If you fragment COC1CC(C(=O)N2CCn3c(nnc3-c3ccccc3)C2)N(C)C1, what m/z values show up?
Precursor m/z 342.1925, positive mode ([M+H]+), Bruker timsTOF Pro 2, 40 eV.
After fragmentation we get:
    67.0427 0.03 [C4H5N+]
    82.0661 1.00 [C5H8N+]
    114.0919 0.91 [C6H12NO+]
    158.0720 0.02 [C9H8N3+]
    199.0985 0.04 [C11H11N4+]
    201.1142 0.10 [C11H13N4+]
    229.1093 0.03 [C12H13N4O+]
Collision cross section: 181.5
